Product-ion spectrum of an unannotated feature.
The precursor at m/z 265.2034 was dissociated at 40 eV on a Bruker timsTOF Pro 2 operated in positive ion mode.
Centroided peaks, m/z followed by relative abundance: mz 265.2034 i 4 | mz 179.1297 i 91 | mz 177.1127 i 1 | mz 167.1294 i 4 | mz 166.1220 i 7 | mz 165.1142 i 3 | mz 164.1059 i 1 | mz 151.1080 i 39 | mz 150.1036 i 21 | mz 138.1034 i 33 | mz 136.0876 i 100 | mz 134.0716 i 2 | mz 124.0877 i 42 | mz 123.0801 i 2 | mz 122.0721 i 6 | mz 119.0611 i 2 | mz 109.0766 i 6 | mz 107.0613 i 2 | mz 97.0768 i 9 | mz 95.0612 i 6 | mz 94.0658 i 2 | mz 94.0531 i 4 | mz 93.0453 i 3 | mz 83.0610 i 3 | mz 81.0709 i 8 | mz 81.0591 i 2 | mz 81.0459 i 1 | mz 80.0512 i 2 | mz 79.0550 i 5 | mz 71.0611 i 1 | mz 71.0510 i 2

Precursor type [M+H]+; M(neutral) = 265.2034 - 1.0073 = 264.1961 Da.
6 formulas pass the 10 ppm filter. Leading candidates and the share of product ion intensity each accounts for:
C12H29N2O2P -2.0 ppm, 63%
C13H29ClN2O -2.7 ppm, 28%
C14H24N4O +4.2 ppm, 90%
Of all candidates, C14H24N4O explains the product ions best (+4.2 ppm, RDBE 5).
Peak-by-peak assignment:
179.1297 C9H15N4+, loss of C5H10O
150.1036 C8H12N3+, loss of C6H13NO
138.1034 C7H12N3+, loss of C7H13NO
136.0876 C7H10N3+, loss of C7H15NO
124.0877 C6H10N3+, loss of C8H15NO
The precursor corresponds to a C14H24N4O species with structure CN(CCC1CCCO1)Cc1ccnc(N(C)C)n1.
